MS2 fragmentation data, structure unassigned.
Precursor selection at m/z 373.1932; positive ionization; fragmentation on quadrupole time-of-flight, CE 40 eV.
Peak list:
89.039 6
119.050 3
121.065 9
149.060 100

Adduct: [M+H]+
Neutral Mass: 372.1849
Precursor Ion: C21H26FN2O3+
Fragments: 119.050 C8H7O+, 89.039 C7H5+
Formula: C21H25FN2O3
Rdbe: 10
Groups: amide; methoxy; tertiary amine; benzene ring; morpholine; aryl fluoride
Smiles: O=C(NCC(c1cccc(F)c1)N1CCOCC1)c1cccc(COC)c1
